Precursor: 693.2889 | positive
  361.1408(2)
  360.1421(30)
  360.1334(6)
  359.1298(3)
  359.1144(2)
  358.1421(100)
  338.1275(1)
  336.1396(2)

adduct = [2M+Na]+
formula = C16H22ClN5O
instrument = Bruker timsTOF Pro 2
collision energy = 20 eV
ccs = 246.3
